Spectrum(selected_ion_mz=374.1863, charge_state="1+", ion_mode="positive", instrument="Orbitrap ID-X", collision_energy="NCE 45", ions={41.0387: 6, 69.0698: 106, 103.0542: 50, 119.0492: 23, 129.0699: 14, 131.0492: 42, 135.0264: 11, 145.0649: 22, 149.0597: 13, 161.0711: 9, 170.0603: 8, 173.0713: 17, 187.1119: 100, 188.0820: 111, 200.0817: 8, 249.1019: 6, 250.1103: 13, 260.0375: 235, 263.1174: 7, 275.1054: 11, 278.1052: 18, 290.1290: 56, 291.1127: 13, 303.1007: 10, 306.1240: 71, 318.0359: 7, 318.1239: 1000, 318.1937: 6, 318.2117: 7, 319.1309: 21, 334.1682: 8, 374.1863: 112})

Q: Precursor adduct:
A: [M+H]+
Q: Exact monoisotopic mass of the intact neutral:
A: 373.1790
Q: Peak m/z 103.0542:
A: C8H7+
Q: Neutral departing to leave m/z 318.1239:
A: C4H8
Q: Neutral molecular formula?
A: C23H23N3O2
Q: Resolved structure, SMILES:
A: COc1ccc(-n2nc(-c3ccc4c(c3)CCC(C)(C)O4)cc2CC#N)cc1
Q: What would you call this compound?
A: [3-(2,2-dimethyl-3,4-dihydro-2H-chromen-6-yl)-1-(4-methoxyphenyl)-1H-pyrazol-5-yl]acetonitrile
